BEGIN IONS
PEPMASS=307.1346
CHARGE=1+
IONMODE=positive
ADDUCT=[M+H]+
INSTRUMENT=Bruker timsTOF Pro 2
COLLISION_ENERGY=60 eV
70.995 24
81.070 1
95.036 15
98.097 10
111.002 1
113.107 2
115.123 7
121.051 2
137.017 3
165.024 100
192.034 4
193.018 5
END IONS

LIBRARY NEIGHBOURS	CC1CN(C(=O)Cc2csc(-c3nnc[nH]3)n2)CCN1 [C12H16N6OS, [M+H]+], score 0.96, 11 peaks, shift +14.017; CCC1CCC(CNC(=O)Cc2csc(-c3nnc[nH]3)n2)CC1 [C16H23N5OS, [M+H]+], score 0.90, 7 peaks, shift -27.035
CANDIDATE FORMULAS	C14H24Cl2N2O (+2.5 ppm), C13H18N6OS (+3.4 ppm), C14H19N4O2P (+9.0 ppm); 41 CHNOPSFCl formulas within 10 ppm
FORMULA	C13H18N6OS
SMILES	CC1CN(C(=O)Cc2csc(-c3nnc[nH]3)n2)CC(C)N1
